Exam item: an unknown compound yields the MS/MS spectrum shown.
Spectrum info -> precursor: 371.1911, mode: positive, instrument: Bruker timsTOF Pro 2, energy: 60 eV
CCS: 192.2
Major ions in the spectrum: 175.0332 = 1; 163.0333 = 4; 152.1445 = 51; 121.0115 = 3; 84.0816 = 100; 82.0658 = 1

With [M+H]+ as the ion type, we get M = 371.1911 - 1.0073 = 370.1838.
Mass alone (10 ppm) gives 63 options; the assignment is C20H26N4OS, error +2.9 ppm, RDBE 10.
Taking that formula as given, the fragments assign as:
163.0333 C8H7N2S+, loss of C12H20N2O
152.1445 C10H18N+, loss of C10H9N3OS
84.0816 C5H10N+, loss of C15H17N3OS; tetrahydropyridinium (piperidine type)
These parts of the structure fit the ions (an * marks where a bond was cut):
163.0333 *c1nnc(-c2ccccc2)s1
152.1445 *C1CCCCN1C1CCCC1
Formula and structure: C20H26N4OS; O=C(NCc1nnc(-c2ccccc2)s1)C1CCCCN1C1CCCC1
Stereoisomers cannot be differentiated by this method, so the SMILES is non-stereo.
